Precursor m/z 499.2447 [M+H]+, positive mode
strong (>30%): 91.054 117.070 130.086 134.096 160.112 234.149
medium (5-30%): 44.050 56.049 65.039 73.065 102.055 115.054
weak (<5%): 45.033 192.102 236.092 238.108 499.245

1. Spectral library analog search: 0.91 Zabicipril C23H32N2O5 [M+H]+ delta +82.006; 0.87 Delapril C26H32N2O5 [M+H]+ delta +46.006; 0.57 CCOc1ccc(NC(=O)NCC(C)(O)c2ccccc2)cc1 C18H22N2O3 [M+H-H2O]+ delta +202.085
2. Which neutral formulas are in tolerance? C20H34N8O5S (+0.3 ppm), C26H32F2N6S (-0.6 ppm), C27H34N2O7 (+1.7 ppm), C22H35ClN6O5 (+3.4 ppm); 118 CHNOPSFCl formulas within 5 ppm
3. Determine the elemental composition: C27H34N2O7
4. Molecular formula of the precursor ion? C27H35N2O7+
5. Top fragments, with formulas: 234.149 C14H20NO2+; 130.086 C6H12NO2+; 117.070 C9H9+
6. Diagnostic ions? 91.054 = benzyl/tropylium
7. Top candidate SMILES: CCOC(=O)C(CCc1ccccc1)NC(C)C(=O)N1Cc2cc(OC)c(OC)cc2CC1C(=O)O
8. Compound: Moexipril
9. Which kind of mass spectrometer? Orbitrap ID-X, MSn scans merged into one pseudo-MS2
10. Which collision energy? merged NCE 20/30/40/60
